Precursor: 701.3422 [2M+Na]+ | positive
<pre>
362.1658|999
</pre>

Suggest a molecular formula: C17H23F2N3O2
Instrument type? Bruker timsTOF Pro 2
Energy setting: 20/40/60 eV combined
CCS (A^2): 247.7
